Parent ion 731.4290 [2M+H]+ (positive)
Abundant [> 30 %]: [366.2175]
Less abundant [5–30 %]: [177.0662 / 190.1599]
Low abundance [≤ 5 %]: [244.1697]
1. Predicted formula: C22H27N3O2
2. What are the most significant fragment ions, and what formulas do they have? 366.2175 C22H28N3O2+; 190.1599 C13H20N+; 177.0662 C9H9N2O2+
3. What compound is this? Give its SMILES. CCc1ccc(C2CCCN(C(=O)CCNC(=O)c3ccncc3)C2)cc1
4. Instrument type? Bruker timsTOF Pro 2
5. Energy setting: stepped 20/40/60 eV
6. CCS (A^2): 287.2
